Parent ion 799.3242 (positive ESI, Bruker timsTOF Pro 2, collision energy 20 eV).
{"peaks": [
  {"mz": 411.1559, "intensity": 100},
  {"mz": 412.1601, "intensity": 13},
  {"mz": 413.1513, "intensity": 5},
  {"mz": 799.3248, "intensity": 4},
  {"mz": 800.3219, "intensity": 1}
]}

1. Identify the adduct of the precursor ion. [2M+Na]+
2. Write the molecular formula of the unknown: C20H25ClN4O2
3. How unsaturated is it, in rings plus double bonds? 10
